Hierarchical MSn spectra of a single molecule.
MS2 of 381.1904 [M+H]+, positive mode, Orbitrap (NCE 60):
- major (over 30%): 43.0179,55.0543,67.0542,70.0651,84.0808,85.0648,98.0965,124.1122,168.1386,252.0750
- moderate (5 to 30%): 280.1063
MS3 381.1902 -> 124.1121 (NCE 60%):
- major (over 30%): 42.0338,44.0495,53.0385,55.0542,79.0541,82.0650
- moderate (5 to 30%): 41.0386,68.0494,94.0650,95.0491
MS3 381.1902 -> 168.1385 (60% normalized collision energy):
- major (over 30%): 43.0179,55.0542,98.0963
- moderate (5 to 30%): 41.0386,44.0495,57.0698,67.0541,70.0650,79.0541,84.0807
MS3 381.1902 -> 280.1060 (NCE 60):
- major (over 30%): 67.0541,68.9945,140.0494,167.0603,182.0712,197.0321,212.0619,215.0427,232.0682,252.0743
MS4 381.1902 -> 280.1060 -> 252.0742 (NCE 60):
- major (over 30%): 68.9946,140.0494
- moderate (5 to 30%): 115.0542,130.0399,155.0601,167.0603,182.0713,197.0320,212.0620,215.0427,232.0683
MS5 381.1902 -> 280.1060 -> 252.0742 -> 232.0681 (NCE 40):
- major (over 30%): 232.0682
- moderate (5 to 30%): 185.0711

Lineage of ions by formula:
C19H24F3N4O+ -(C11H10F3N3O)-> C8H14N+
C19H24F3N4O+ -(C9H6F3N3)-> C10H18NO+
C19H24F3N4O+ -(C5H11NO)-> C14H13F3N3+ -(C2H4)-> C12H9F3N3+ -(FH)-> C12H8F2N3+
{"formula": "C19H23F3N4O", "smiles": "C1CC(Nc2nc(C(F)(F)F)nc3ccccc23)CCN1CC1CCCO1"}
